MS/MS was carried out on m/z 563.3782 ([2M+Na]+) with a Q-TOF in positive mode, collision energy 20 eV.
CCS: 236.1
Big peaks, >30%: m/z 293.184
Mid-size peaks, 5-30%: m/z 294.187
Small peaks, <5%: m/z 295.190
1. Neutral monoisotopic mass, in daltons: 270.1943
2. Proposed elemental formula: C14H26N2O3
3. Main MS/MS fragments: 293.184 C14H26N2NaO3+
